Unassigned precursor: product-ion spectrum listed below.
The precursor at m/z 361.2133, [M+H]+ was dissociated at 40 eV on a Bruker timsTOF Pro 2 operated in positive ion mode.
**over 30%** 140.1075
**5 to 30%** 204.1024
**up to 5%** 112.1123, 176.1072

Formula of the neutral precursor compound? C20H28N2O4
Identify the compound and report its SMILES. CC(C)(C)C(=O)Nc1cccc(C(=O)OCCN2CCCCCC2=O)c1
